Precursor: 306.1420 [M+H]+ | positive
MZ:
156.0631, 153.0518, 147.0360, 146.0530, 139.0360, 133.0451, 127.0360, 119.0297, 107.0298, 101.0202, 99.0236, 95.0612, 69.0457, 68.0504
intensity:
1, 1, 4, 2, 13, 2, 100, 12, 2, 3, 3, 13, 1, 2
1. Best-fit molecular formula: C16H17F2N3O
2. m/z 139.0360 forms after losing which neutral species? C8H13N3O
3. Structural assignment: O=C(NCCc1cn[nH]c1)C1(c2c(F)cccc2F)CCC1
4. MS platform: Bruker timsTOF Pro 2
5. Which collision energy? 60 eV
6. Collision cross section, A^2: 167.5
